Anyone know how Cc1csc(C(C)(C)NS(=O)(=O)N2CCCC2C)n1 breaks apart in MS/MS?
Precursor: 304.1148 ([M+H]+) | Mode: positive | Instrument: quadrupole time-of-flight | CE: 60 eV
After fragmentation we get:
- s >30%: 140.053 [C7H10NS+]
- m 5-30%: 73.011 86.097 [C5H12N+] 100.022 [C4H6NS+] 112.022
- w <5%: 68.050 [C4H6N+] 70.995 124.022 [C6H6NS+] 125.030 [C6H7NS+]
CCS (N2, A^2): 165.8
